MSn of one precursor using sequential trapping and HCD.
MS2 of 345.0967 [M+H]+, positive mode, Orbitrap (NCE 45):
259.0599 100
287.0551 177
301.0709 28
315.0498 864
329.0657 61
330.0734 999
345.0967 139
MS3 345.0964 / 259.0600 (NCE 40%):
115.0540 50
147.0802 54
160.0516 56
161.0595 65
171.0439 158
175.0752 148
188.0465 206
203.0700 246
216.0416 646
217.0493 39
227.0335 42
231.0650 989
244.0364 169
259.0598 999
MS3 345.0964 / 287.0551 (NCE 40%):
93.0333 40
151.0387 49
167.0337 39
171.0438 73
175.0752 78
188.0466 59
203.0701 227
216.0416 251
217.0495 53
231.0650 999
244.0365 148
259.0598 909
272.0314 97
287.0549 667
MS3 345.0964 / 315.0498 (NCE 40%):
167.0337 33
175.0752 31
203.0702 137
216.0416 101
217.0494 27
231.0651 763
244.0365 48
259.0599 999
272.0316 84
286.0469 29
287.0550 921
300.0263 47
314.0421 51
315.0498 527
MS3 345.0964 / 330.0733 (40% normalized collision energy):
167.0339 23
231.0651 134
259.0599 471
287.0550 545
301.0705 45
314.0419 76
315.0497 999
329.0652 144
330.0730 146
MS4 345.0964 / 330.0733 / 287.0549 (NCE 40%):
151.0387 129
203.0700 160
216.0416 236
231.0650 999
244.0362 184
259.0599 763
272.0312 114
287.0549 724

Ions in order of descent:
C18H17O7+, minus C3H6O gives C15H11O6+
C18H17O7+, minus C2H6 gives C16H11O7+
C18H17O7+, minus CH3 gives C17H14O7+, minus C2H3O gives C15H11O6+
Formula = C18H16O7
Class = Flavonoids
Smiles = COc1cc(O)c2c(=O)c(OC)c(-c3ccc(OC)c(O)c3)oc2c1
Name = Ayanin
